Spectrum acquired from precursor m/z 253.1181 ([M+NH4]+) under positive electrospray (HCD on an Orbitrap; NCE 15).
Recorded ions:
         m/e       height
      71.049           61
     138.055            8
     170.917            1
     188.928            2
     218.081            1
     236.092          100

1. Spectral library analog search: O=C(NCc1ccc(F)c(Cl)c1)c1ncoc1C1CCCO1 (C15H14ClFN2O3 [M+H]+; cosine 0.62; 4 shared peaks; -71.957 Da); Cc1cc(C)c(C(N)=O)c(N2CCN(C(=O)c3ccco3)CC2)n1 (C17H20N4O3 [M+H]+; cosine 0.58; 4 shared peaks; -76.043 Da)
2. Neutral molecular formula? C12H13NO4
3. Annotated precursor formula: C12H17N2O4+
4. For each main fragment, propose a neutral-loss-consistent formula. 236.092 C12H14NO4+; 138.055 C7H8NO2+; 71.049 C4H7O+
5. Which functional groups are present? carboxylic acid, amide, benzene ring
6. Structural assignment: O=C(O)c1cccc(NC(=O)C2CCCO2)c1
